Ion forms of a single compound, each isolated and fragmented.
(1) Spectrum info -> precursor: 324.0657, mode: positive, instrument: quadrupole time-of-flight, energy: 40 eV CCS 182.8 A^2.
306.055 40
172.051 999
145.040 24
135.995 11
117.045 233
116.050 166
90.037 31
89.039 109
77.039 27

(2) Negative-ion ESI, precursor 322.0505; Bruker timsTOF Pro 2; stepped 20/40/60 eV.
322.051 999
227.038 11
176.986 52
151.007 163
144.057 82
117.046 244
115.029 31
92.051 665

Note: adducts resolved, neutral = 323.0584 from 324.0657 as [M+H]+, 323.0578 from 322.0505 as [M-H]-.
- Suggest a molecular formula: C16H10ClN5O
- Major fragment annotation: from the [M+H]+ precursor, 306.055 C16H9ClN5+, 172.051 C9H6N3O+, 117.045 C7H5N2+
- SMILES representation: N#Cc1ccc(NC(=O)c2cnn(-c3ccccc3)n2)cc1Cl
- Name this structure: N-(3-chloro-4-cyanophenyl)-2-phenyl-2H-1,2,3-triazole-4-carboxamide
